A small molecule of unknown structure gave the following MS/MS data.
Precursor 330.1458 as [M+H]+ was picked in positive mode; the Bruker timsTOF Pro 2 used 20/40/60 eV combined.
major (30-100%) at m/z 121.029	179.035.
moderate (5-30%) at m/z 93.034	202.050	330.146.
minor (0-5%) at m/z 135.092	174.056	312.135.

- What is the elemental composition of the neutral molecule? C17H19N3O4
- SMILES: C(Oc1ccc(C(=O)NC2CCCC2n2cccn2)cc1)C(=O)O
